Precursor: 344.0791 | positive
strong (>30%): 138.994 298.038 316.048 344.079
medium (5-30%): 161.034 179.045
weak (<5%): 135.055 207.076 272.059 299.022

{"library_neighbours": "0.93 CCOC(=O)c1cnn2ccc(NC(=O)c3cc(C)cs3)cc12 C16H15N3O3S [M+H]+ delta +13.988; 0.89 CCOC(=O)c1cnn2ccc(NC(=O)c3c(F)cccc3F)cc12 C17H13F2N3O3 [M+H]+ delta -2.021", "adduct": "[M+H]+", "candidate_formulas": "C17H14ClN3O3 (-1.6 ppm), C8H16F3NO10 (-2.4 ppm), C10H11ClFN9O2 (+2.9 ppm), C10H10F5N5O3 (+4.2 ppm), C9H19FN5O2PS2 (+4.8 ppm); 45 CHNOPSFCl formulas within 5 ppm", "formula": "C17H14ClN3O3", "fragments": "316.048 C15H11ClN3O3+, 298.038 C15H9ClN3O2+, 272.059 C14H11ClN3O+, 161.034 C8H5N2O2+, 138.994 C7H4ClO+", "neutral_losses": "C2H4 (ethylene) to 316.048; C2H6O (ethanol) to 298.038", "smiles": "CCOC(=O)c1cnn2ccc(NC(=O)c3ccccc3Cl)cc12", "instrument": "Orbitrap ID-X", "collision_energy": "30% (normalized)"}
